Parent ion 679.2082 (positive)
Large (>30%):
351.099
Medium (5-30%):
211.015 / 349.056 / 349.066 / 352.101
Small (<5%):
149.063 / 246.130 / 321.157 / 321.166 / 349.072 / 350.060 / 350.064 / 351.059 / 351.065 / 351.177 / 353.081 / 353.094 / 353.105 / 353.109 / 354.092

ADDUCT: [2M+Na]+
NEUTRAL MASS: 328.1093
FORMULA: C14H20N2O5S
FRAGMENTS: 211.015 C6H8N2NaO3S+
SMILES: COc1cncc(S(=O)(=O)NC2(CC(=O)O)CCCCC2)c1
INSTRUMENT: Bruker timsTOF Pro 2
COLLISION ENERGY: 40 eV
CCS: 248.9
